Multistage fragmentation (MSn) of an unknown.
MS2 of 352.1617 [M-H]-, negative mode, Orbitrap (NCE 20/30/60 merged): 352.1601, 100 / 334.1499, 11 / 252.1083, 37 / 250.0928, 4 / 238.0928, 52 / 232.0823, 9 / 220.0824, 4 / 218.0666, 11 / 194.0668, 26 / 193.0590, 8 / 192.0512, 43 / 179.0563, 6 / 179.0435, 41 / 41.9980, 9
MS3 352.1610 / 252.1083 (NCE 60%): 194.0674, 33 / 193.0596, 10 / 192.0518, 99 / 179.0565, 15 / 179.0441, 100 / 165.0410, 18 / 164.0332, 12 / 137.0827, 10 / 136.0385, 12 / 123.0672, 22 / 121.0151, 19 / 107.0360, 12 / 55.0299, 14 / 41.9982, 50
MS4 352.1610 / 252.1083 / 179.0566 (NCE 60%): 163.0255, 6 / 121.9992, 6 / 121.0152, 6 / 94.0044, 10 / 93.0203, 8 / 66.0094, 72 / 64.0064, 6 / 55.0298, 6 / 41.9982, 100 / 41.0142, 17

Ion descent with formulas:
C15H22N5O5-, minus C5H8O2 gives C10H14N5O3-, minus C3H7NO gives C7H7N4O2-
{"formula": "C15H23N5O5", "smiles": "C=CCOCC(O)Cn1c(NCC(C)O)nc2c1c(=O)[nH]c(=O)n2C"}
